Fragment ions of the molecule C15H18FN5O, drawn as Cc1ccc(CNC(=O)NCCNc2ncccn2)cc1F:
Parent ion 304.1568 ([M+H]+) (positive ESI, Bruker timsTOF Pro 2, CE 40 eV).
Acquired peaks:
    122.0719 <100>
    123.0637 <32>
    165.0780 <29> C7H9N4O+
    95.0607 <7>
    80.0497 <7>
    96.0557 <3> C4H6N3+
    147.0669 <2> C7H7N4+
CCS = 172.1
